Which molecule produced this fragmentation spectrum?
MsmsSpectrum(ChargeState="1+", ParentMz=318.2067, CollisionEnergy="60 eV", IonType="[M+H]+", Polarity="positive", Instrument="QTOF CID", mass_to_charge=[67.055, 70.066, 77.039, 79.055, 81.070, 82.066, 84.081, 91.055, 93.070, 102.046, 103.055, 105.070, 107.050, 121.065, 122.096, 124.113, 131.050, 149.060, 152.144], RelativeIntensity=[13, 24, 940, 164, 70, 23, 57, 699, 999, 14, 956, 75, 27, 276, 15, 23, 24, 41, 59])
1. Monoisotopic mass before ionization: 317.1991
2. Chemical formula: C19H27NO3
3. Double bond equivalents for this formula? 7
4. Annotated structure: Cc1ccccc1C(C(=O)O)N1CCC(O)C(C2CCCC2)C1
